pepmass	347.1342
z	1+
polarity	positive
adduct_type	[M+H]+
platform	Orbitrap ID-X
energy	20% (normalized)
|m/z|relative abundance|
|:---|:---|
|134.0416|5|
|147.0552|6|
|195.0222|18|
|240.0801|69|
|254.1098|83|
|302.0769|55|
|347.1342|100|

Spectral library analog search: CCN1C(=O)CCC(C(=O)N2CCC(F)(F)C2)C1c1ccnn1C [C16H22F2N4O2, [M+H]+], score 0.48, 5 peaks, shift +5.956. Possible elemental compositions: C14H20F2N4O2S (-1.7 ppm), C21H24Cl2 (+4.1 ppm), C14H17F3N4O3 (+4.8 ppm); 35 CHNOPSFCl formulas within 5 ppm. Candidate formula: C14H20F2N4O2S. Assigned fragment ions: 302.0769 C12H14F2N3O2S+, 240.0801 C10H14N3O2S+, 195.0222 C8H7N2O2S+, 147.0552 C8H7N2O+, 134.0416 C5H6F2NO+. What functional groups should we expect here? urea, benzene ring, pyrrolidine. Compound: 3,3-difluoro-N-[4-(trimethyl-S-aminosulfonimidoyl)phenyl]pyrrolidine-1-carboxamide. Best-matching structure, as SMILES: CN=S(=O)(c1ccc(NC(=O)N2CCC(F)(F)C2)cc1)N(C)C.
